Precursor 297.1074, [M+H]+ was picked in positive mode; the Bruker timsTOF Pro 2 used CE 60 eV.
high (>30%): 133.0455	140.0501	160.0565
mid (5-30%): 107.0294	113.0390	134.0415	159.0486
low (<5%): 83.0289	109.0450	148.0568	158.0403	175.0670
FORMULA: C14H17FN2O2S
SMILES: CCCS(=O)(=O)N(C)Cc1cc(F)cc2cccnc12
